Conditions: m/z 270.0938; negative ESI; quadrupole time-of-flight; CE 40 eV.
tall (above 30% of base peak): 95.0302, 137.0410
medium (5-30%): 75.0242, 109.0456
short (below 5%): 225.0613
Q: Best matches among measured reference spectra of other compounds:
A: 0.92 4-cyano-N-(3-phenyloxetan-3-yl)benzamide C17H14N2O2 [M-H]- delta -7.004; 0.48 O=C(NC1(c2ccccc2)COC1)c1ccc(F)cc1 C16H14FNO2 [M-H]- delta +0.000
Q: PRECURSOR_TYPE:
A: [M-H]-
Q: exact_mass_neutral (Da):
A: 271.1009
Q: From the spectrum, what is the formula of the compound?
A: C16H14FNO2
Q: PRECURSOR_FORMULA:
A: C16H13FNO2-
Q: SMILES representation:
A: N(C(=O)c1cccc(F)c1)C1(c2ccccc2)COC1
Q: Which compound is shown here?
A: 3-fluoro-N-(3-phenyloxetan-3-yl)benzamide
